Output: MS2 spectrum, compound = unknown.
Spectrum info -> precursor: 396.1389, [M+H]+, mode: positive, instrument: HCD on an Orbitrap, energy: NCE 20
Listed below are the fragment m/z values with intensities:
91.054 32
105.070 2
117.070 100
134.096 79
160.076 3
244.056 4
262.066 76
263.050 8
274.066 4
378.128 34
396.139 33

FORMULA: C16H16F3N7O2
GROUPS: amide, alcohol, benzene ring, trifluoromethyl
SMILES: Cc1nc(C(=O)NC(CO)Cc2ccccc2)nn1-c1n[nH]c(C(F)(F)F)n1
